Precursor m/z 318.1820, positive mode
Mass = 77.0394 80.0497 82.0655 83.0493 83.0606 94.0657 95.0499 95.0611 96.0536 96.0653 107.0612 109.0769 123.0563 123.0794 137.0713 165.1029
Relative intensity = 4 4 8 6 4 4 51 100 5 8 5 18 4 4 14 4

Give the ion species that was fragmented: [M+H]+. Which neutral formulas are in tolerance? C9H25ClFN7O2 (+1.6 ppm), C17H23N3O3 (+2.5 ppm), C12H24ClN7O (+5.2 ppm), C17H26ClF2N (+8.0 ppm); 22 CHNOPSFCl formulas within 10 ppm. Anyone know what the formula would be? C17H23N3O3. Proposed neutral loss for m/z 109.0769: C11H15NO3. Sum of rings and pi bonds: 8. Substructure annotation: amide; furan; pyrazole. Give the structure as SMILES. Cc1ccc(CCC(=O)NC2CCCOC2c2cnn(C)c2)o1. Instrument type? Bruker timsTOF Pro 2. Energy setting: 60 eV. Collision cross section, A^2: 169.2.
